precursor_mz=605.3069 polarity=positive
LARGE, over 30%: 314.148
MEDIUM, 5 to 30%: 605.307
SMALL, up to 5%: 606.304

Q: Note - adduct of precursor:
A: [2M+Na]+
Q: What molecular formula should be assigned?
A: C15H21N3O3
Q: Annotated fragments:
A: 314.148 C15H21N3NaO3+
Q: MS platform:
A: Bruker timsTOF Pro 2
Q: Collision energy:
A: 20 eV
Q: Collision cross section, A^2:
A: 241.0
